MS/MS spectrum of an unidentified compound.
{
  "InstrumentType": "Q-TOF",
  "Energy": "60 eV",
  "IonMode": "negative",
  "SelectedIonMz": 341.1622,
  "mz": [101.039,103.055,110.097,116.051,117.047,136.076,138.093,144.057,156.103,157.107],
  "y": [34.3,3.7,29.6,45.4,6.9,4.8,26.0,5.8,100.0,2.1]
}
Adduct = [M-H]-
Neutral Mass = 342.1692
Precursor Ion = C18H21N4O3-
Fragments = 156.103 C8H14NO2-; 144.057 C8H6N3-; 138.093 C8H12NO-; 136.076 C8H10NO-; 110.097 C7H12N-
Formula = C18H22N4O3
Rdbe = 10
Groups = carboxylic acid; amide; benzene ring; piperidine
Smiles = O=C(O)CCC1CCCCN1C(=O)Cn1cc(-c2ccccc2)nn1
